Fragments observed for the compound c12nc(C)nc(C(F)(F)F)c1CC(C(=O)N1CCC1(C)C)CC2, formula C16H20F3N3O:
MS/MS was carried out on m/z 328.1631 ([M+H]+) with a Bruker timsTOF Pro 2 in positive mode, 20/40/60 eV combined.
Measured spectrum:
- tall: 215.0795 / 328.1636
- medium: 195.0732 / 200.0559 / 213.0637 / 243.0742 / 260.1008 / 272.1005
Collision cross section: 173.1
